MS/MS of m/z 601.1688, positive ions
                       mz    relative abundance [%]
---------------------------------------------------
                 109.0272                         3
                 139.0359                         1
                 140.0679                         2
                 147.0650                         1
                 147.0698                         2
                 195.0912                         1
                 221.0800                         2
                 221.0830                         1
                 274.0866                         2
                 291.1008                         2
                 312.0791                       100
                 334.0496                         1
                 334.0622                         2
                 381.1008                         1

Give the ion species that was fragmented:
[2M+Na]+
So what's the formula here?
C14H15N3O2S
Proposed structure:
O=C(NCCc1ccsc1)c1cc(=O)[nH]c(C2CC2)n1
Instrument:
Bruker timsTOF Pro 2
CE:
20/40/60 eV combined
CCS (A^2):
234.9
